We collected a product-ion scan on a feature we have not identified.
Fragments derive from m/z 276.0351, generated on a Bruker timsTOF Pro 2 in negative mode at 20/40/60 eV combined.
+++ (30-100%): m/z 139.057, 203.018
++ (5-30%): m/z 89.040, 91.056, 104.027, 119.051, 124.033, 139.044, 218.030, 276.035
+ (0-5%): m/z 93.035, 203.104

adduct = [M-H]-
neutral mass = 277.0420
precursor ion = C10H11FNO5S-
fragments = 203.018 C8H8FO3S-; 139.057 C8H8FO-; 119.051 C8H7O-
formula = C10H12FNO5S
rdbe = 5
groups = carboxylic acid; methoxy; sulfonamide; benzene ring; aryl fluoride
smiles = COc1ccc(S(=O)(=O)NCC(=O)O)c(C)c1F
